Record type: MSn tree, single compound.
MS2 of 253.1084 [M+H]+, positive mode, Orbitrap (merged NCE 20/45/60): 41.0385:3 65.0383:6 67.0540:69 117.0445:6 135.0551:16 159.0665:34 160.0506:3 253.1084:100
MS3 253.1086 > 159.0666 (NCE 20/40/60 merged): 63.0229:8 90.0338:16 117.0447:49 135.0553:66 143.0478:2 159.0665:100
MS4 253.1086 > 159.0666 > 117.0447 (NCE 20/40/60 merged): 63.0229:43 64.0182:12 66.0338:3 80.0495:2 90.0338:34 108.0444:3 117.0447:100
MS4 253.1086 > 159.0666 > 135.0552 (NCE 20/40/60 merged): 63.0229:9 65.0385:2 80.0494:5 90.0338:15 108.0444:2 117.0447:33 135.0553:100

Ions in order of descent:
C14H13N4O+ -(C6H6O)-> C8H7N4+ -(CH2N2)-> C7H5N2+
Anyone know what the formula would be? C14H12N4O. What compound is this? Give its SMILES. n1oc(C2CC=CC2)nc1-c1nccc2[nH]ccc12. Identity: 5-(cyclopent-3-en-1-yl)-3-{1H-pyrrolo[3,2-c]pyridin-4-yl}-1,2,4-oxadiazole.
